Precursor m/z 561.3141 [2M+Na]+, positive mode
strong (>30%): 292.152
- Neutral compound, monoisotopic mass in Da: 269.1627
- Predicted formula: C14H23NO4
- Exercise: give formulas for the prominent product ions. 292.152 C14H23NNaO4+
- Instrument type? Bruker timsTOF Pro 2
- Energy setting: 20 eV
- Collision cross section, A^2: 233.5
